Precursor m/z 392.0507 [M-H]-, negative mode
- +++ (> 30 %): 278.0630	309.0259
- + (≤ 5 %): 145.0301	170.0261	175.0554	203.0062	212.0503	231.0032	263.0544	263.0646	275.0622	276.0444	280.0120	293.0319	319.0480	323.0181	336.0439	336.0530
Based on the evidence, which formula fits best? C20H12FN3O3S. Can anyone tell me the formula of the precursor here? C20H11FN3O3S-. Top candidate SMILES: Cc1nnc(N2C(=O)c3oc4ccccc4c(=O)c3C2c2ccc(F)cc2)s1. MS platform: Bruker timsTOF Pro 2. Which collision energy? 40 eV. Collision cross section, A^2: 190.1.
